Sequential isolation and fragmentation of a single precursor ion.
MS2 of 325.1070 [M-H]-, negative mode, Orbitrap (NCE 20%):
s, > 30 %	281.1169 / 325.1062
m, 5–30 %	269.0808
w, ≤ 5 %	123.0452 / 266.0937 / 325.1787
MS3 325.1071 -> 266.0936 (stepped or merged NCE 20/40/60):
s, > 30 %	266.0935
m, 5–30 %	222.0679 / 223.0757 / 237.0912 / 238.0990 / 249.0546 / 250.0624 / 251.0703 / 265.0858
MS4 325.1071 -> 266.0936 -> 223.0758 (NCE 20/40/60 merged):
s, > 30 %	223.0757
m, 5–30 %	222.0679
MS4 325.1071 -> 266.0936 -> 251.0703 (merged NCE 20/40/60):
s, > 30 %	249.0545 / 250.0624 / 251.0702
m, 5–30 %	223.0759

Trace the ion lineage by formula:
C19H17O5- -(C2H3O2)-> C17H14O3- -(C2H3O)-> C15H11O2-
C19H17O5- -(C2H3O2)-> C17H14O3- -(CH3)-> C16H11O3-
1. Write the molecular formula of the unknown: C19H18O5
2. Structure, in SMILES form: CC=C(C)c1cc(O)c(C)c2c1Oc1cc(O)cc(C)c1C(=O)O2
3. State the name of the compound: Unguinol
